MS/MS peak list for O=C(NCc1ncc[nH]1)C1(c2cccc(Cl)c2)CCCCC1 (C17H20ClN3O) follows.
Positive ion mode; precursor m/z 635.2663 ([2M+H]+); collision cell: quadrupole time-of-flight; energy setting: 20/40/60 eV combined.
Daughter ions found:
(318.1365 100%) C17H21ClN3O+
(125.0157 34%) C7H6Cl+
(193.0768 25%)
(98.0740 22%)
Collision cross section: 243.1
